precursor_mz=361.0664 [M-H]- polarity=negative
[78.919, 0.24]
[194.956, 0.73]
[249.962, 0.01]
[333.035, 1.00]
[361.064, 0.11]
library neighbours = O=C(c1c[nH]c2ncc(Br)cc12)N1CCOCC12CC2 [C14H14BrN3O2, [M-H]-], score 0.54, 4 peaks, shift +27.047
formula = C16H19BrN4O
diagnostic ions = 78.919 = bromide
groups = amide, tertiary amine, benzene ring, piperidine, pyrazole, aryl bromide
smiles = O=C(NC1CCN(C2CC2)CC1)c1n[nH]c2ccc(Br)cc12
instrument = Bruker timsTOF Pro 2
collision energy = 40 eV
ccs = 187.5
